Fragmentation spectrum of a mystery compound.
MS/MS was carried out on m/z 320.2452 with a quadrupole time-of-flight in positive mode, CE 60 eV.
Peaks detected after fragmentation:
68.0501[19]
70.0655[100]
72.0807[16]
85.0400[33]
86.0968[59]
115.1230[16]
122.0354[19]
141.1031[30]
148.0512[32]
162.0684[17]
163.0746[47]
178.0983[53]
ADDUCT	[M+H]+
FORMULA	C17H29N5O
SMILES	CCN(CC)C1CCN(C(=O)Nc2cnc(C(C)(C)C)nc2)C1
